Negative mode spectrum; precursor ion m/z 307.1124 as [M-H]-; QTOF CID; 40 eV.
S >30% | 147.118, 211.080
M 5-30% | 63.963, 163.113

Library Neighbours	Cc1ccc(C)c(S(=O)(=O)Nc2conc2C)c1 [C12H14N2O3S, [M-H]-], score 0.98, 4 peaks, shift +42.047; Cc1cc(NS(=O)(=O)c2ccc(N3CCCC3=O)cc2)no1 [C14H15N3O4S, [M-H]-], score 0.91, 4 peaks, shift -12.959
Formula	C15H20N2O3S
Fragments	211.080 C11H15O2S-; 147.118 C11H15-; 63.963 O2S-
Groups	sulfonamide; benzene ring
Smiles	Cc1ccc(C(C)(C)C)cc1S(=O)(=O)Nc1cnoc1C
Name	5-tert-butyl-2-methyl-N-(5-methyl-1,2-oxazol-4-yl)benzene-1-sulfonamide
